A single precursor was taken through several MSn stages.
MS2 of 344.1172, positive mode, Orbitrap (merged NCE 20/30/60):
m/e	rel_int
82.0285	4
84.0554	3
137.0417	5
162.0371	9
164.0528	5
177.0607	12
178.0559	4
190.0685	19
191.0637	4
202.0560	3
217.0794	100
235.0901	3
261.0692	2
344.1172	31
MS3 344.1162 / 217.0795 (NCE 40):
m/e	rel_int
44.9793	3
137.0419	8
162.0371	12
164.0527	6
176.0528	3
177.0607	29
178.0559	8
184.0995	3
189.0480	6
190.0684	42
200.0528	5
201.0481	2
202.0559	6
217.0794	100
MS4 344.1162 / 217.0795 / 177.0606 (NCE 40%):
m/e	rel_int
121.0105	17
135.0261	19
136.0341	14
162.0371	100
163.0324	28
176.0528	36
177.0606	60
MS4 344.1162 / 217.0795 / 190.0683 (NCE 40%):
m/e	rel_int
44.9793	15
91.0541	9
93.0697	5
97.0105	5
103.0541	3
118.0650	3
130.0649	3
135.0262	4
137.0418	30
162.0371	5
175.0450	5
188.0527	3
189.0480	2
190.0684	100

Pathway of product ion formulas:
C16H18N5O2S+, minus C4H5N3O2 gives C12H13N2S+, minus C2H2N gives C10H11NS+
C16H18N5O2S+, minus C4H5N3O2 gives C12H13N2S+, minus CHN gives C11H12NS+
What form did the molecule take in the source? [M+H]+. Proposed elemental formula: C16H17N5O2S. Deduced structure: Cc1ccc(C)c2sc(N3CC(OC(=O)c4cn(C)nn4)C3)nc12.
